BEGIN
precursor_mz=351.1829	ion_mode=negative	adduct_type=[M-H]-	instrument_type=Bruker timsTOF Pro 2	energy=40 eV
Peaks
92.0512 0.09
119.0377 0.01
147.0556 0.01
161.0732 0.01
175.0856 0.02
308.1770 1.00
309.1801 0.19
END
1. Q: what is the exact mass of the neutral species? 352.1899
2. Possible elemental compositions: C11H26FN8O2P (+0.4 ppm), C20H24N4O2 (+0.7 ppm), C10H22F2N10O2 (+1.8 ppm), C15H25ClN8 (+3.1 ppm), C20H29FO2S (+8.4 ppm); 39 CHNOPSFCl formulas within 10 ppm
3. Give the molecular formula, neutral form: C20H24N4O2
4. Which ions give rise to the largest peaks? 308.1770 C19H22N3O-; 92.0512 C6H6N-
5. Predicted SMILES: Cc1cccc(N2CCN(C(=O)c3ccc(NC(N)=O)cc3)CC2C)c1
6. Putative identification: {4-[3-methyl-4-(3-methylphenyl)piperazine-1-carbonyl]phenyl}urea
